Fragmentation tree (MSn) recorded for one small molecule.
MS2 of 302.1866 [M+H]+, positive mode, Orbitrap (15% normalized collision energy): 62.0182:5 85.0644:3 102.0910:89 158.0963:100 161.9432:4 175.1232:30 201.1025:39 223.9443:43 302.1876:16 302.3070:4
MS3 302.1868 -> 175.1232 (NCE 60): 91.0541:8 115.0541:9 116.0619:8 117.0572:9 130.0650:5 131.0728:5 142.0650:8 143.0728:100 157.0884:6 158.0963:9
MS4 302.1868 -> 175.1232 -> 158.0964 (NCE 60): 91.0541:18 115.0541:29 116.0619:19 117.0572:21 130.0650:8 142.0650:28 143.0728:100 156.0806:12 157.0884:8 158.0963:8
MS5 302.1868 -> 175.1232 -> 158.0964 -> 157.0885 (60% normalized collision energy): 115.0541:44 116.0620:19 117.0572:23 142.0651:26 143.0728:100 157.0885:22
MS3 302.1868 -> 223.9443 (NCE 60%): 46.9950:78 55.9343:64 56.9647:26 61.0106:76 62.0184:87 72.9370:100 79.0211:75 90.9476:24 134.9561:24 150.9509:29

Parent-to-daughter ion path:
C17H24N3O2+ -(C6H9NO2)-> C11H15N2+ -(H3N)-> C11H12N+ -(H)-> C11H11N+
1. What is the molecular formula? C17H23N3O2
2. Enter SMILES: c1[nH]c2cccc(C)c2c1CCNC(=O)NC1CCOCC1
